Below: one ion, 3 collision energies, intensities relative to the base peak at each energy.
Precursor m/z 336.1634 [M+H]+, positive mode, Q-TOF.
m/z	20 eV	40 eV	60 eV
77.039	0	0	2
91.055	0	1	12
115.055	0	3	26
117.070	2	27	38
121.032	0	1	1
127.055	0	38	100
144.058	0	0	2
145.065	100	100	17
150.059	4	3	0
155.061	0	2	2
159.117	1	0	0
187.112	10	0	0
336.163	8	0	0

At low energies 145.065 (C10H9O+) dominates the spectrum; 127.055 (C10H7+) does so at high energies.
Identify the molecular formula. C18H25NO3S. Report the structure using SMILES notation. CC(C)c1ccc(C2CC2C(=O)N2CCCS(=O)(=O)CC2)cc1.
